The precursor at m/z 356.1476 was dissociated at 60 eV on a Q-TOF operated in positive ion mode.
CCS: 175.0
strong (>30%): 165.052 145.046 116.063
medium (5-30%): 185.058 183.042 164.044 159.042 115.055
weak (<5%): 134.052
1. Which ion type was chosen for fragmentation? [M+H]+
2. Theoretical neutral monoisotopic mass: 355.1395
3. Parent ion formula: C18H21F3NO3+
4. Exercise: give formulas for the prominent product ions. 185.058 C10H8F3+, 183.042 C10H6F3+, 159.042 C8H6F3+
5. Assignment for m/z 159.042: C8H6F3+
6. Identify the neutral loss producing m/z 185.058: C8H13NO3
7. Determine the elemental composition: C18H20F3NO3
8. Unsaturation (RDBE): 8
9. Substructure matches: carboxylic acid, amide, benzene ring, piperidine, trifluoromethyl
10. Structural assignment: CC1CC(C(=O)O)CN(C(=O)C2(c3cccc(C(F)(F)F)c3)CC2)C1
11. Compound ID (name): 5-methyl-1-{1-[3-(trifluoromethyl)phenyl]cyclopropanecarbonyl}piperidine-3-carboxylic acid
